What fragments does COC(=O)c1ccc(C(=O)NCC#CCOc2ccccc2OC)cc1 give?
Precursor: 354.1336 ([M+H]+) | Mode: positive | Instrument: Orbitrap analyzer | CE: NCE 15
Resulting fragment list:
163.039; 16 / 175.076; 14 / 180.066; 2 / 230.082; 100 / 231.089; 3
